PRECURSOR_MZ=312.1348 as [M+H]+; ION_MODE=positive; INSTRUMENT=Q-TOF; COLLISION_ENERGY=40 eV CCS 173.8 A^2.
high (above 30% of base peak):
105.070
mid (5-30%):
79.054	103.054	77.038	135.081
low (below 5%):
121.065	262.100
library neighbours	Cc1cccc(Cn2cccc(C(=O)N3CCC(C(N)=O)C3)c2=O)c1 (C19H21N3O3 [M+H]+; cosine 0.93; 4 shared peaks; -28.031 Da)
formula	C17H17N3O3
fragments	105.070 C8H9+, 103.054 C8H7+, 79.054 C6H7+
diagnostic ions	77.038 = phenyl
smiles	COCc1cccc(CNc2ccc3[nH]nc(C(=O)O)c3c2)c1
